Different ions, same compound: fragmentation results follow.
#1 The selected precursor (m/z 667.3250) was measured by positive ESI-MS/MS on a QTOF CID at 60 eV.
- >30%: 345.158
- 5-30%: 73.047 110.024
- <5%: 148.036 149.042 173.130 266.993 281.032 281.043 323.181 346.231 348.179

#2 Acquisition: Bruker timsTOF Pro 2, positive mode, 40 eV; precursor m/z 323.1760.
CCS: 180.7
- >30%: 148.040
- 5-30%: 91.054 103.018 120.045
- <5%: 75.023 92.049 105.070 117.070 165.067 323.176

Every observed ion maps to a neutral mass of 322.1679 from 667.3250 as [2M+Na]+, 322.1687 from 323.1760 as [M+H]+.
Q: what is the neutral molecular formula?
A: C20H22N2O2
Q: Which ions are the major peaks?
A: from the [2M+Na]+ precursor, 345.158 C20H22N2NaO2+
Q: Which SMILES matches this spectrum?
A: CC1(c2ccccc2)CCCN(C(=O)c2ccc(C(N)=O)cc2)C1
